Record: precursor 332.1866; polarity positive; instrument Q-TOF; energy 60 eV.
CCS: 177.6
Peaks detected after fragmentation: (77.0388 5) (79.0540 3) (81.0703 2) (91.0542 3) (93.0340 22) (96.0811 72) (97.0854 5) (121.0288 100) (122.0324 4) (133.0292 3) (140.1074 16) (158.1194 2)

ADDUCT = [M+H]+
DIAGNOSTIC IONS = 77.0388 = phenyl
FORMULA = C19H25NO4
GROUPS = carboxylic acid, amide, benzene ring, piperidine
SMILES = O=C(O)CCC1CCCN(C(=O)c2ccccc2OCC2CC2)C1
